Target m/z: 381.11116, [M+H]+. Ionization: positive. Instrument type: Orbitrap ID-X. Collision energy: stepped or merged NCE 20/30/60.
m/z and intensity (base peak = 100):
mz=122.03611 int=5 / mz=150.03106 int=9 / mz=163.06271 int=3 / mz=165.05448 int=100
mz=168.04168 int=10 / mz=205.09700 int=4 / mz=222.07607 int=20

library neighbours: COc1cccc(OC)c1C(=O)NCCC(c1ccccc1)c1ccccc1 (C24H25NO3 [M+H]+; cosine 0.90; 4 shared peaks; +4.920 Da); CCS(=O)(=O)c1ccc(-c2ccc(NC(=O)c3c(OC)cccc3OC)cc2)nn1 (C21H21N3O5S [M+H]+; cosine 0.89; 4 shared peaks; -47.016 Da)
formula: C17H20N2O6S
rdbe: 9
class: Amino acids, peptides, and analogues
name: methicillin
smiles: COc1cccc(OC)c1C(=O)NC1C(=O)N2C1SC(C)(C)C2C(=O)O
